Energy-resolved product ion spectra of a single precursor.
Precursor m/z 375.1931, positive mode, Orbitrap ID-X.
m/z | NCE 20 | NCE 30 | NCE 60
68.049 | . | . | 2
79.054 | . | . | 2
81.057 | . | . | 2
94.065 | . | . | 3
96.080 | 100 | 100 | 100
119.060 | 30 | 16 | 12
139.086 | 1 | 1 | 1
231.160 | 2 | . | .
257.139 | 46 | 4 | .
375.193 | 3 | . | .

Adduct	[M+H]+
Fragments	257.139 C14H17N4O+, 119.060 C7H7N2+, 96.080 C6H10N+
Formula	C21H22N6O
Smiles	CN1CCC(NC(=O)Nc2ccc(C#N)cc2)CC1c1nc2ccccc2[nH]1
Name	Glasdegib
